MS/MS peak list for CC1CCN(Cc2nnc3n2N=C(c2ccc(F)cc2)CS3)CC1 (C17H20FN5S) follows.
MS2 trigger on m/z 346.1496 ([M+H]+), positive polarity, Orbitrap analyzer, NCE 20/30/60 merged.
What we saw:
112.112[1.000],346.149[0.183],70.065[0.112],44.049[0.056],69.070[0.034]
